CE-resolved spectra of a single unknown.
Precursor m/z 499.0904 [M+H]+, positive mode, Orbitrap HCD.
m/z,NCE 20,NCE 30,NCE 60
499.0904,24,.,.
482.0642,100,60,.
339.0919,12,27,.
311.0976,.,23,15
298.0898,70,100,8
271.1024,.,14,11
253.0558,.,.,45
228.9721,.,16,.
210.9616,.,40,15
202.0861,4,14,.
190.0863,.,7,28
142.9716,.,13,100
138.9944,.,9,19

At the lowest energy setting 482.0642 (C25H21ClNO3S2+) is the base peak; at the highest, 142.9716 (C6H4ClS+) is.
1. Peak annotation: 482.0642 C25H21ClNO3S2+, 298.0898 C17H16NO2S+, 210.9616 C9H4ClO2S+, 202.0861 C12H12NO2+, 142.9716 C6H4ClS+
2. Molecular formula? C25H23ClN2O3S2
3. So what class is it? Morpholines
4. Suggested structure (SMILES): c1(Cl)ccccc1SC1=C(O)CC(c2ccc(N3CCOCC3)cc2)(c2ccsc2)NC1=O
5. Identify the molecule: GNE-140
